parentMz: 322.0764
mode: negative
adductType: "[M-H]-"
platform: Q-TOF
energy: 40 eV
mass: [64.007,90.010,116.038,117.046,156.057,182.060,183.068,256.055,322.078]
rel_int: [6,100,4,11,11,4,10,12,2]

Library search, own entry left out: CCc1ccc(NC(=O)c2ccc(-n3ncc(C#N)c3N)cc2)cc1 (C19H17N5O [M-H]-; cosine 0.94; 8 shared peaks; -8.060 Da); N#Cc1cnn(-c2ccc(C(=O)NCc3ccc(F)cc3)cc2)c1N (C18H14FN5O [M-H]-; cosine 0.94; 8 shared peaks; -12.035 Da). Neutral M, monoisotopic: 323.0841. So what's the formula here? C16H13N5OS. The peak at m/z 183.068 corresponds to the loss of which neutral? C6H5NOS. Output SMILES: N#Cc1cnn(-c2ccc(C(=O)NCc3ccsc3)cc2)c1N.
